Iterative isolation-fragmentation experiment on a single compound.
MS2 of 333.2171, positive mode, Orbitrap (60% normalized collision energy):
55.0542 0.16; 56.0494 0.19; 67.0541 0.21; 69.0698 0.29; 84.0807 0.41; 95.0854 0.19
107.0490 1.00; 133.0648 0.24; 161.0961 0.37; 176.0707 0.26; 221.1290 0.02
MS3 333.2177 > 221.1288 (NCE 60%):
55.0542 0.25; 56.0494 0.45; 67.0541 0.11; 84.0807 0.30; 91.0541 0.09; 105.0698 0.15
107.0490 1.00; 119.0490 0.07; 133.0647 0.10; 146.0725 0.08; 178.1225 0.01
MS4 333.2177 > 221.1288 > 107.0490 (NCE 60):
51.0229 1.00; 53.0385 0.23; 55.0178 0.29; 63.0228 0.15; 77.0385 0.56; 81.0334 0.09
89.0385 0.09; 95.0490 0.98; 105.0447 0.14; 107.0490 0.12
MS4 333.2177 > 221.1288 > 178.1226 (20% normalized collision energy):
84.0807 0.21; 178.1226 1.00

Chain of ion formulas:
C19H29N2O3+ -(C7H12O)-> C12H17N2O2+ -(C5H10N2O)-> C7H7O+
C19H29N2O3+ -(C7H12O)-> C12H17N2O2+ -(CHNO)-> C11H16NO+
ADDUCT	[M+H]+
FORMULA	C19H28N2O3
SMILES	CC1(C)CC(NC(=O)N2CCC(c3ccc(O)cc3)CC2)CCO1
